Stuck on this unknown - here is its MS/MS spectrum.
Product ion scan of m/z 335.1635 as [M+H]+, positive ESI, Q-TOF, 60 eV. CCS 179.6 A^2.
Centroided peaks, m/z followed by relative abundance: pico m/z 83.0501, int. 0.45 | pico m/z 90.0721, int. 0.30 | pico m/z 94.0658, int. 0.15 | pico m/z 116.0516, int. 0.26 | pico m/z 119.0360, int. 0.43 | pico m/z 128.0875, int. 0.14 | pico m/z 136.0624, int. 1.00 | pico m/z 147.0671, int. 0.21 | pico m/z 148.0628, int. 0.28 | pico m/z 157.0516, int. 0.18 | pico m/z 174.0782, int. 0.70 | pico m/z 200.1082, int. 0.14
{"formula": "C15H19FN6O2", "smiles": "CC1(F)CN(C(=O)C2CCC(Cn3cnc4c(N)ncnc43)O2)C1"}
